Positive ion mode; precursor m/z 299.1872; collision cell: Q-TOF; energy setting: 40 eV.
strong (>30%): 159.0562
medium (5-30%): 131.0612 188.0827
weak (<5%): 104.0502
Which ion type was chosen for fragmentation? [M+H]+. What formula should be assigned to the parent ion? C17H23N4O+. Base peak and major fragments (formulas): 188.0827 C10H10N3O+, 159.0562 C9H7N2O+, 131.0612 C8H7N2+. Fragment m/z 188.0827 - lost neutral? C7H13N. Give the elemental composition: C17H22N4O. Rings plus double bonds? 9. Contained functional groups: amide, tertiary amine, pyridine, pyrrolidine, imidazole. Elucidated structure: Cc1cnc2cc(C(=O)NCC3CCN(C4CC4)C3)ccn12.
